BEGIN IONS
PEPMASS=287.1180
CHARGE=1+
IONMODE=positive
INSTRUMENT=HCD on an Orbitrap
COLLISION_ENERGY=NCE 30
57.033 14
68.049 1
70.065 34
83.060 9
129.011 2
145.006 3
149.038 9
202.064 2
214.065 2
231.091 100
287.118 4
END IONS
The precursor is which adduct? [M+H]+
Which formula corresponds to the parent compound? C11H18N4O3S
Deduced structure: CCC(=O)N1CCC(NS(=O)(=O)c2ccnn2C)C1
